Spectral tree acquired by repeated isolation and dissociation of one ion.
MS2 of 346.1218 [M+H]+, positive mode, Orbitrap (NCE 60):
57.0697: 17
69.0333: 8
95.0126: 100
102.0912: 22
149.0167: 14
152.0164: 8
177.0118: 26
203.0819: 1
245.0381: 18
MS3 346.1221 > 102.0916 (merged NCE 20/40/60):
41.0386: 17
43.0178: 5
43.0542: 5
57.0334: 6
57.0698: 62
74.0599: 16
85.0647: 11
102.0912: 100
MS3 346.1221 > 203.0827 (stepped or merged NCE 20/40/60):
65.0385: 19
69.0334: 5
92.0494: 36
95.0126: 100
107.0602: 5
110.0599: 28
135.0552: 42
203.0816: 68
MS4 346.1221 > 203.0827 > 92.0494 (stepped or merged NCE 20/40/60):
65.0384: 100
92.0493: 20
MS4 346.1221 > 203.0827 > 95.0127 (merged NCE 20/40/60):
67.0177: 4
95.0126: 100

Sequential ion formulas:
C17H20N3O3S+ -(C12H8N2O2S)-> C5H12NO+
C17H20N3O3S+ -(C6H9NOS)-> C11H11N2O2+ -(C5H5NO2)-> C6H6N+
C17H20N3O3S+ -(C6H9NOS)-> C11H11N2O2+ -(C6H8N2)-> C5H3O2+
- Assigned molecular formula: C17H19N3O3S
- Identify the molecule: N-(3-{[(pentanoylamino)carbothioyl]amino}phenyl)-2-furamide
- Proposed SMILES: N(C(=O)c1ccco1)c1cccc(NC(=S)NC(=O)CCCC)c1
